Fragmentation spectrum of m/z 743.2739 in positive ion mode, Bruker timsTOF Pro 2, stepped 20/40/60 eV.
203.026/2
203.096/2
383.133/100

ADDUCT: [2M+Na]+
FORMULA: C18H21FN4OS
PRECURSOR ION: C36H42F2N8NaO2S2+
SMILES: O=C(NC(c1nccs1)C1CC1)N1CCN(c2ccccc2F)CC1
